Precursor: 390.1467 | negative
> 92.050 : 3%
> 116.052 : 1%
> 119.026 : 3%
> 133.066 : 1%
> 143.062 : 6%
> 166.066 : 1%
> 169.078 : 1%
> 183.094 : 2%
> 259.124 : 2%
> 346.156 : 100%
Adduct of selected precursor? [M-H]-. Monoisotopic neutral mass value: 391.1532. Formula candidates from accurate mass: C11H24ClF2N7O4 (-1.7 ppm), C22H21N3O4 (+2.0 ppm), C19H23ClFN5O (-9.0 ppm); 112 CHNOPSFCl formulas within 10 ppm. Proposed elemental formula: C22H21N3O4. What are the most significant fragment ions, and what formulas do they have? 346.156 C21H20N3O2-, 143.062 C9H7N2-. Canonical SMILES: CC1(c2ccccc2)CN(C(=O)c2cc(C(=O)O)nn2-c2ccccc2)CCO1. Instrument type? Bruker timsTOF Pro 2. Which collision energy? stepped 20/40/60 eV. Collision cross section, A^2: 199.8.
